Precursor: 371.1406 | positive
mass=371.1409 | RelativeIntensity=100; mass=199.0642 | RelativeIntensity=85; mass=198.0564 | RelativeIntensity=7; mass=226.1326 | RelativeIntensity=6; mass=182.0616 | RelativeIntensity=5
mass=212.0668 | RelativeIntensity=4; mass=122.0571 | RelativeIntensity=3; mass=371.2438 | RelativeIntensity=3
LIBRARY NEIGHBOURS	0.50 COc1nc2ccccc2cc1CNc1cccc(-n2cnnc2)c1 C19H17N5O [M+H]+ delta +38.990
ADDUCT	[M+Na]+
NEUTRAL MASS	348.1508
CANDIDATE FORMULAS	C11H24N8OS2 (-0.2 ppm), C13H27F3N2OS2 (-0.9 ppm), C12H23F3N2O6 (+1.6 ppm), C18H24N2O3S (+1.8 ppm), C14H24N2O8 (-5.4 ppm); 68 CHNOPSFCl formulas within 10 ppm
FORMULA	C18H24N2O3S
FRAGMENTS	199.0642 C7H14NNaO2S+, 198.0564 C7H13NNaO2S+, 182.0616 C7H13NNaOS+, 122.0571 C5H9NNaO+
SMILES	CCC(CC)NC(=O)CS(=O)Cc1coc(-c2ccc(C)cc2)n1
NAME	2-{[2-(4-methylphenyl)-1,3-oxazol-4-yl]methanesulfinyl}-N-(pentan-3-yl)acetamide
INSTRUMENT	Bruker timsTOF Pro 2
COLLISION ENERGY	20 eV
CCS	275.3
